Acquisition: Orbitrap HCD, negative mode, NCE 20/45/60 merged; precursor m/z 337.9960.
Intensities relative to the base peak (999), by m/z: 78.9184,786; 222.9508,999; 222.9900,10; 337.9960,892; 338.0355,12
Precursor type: [M-H]-
Anyone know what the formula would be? C13H14BrN3OS
Precursor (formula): C13H13BrN3OS-
In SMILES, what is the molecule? CC(C)(C)c1nsc(NC(=O)c2ccccc2Br)n1
Known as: 2-bromo-N-(3-tert-butyl-1,2,4-thiadiazol-5-yl)benzamide
